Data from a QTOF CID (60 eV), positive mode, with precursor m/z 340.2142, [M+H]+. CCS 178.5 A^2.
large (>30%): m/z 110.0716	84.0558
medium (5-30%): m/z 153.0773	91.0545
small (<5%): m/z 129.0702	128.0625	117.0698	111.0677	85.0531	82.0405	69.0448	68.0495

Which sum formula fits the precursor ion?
C19H26N5O+
Which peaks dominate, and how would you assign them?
153.0773 C6H9N4O+, 129.0702 C10H9+, 110.0716 C5H8N3+, 91.0545 C7H7+, 84.0558 C3H6N3+
Empirical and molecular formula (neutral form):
C19H25N5O
How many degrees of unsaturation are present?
10
Q: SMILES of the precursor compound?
CC(NC(=O)N1CC2CCCCC21c1ccccc1)c1nncn1C
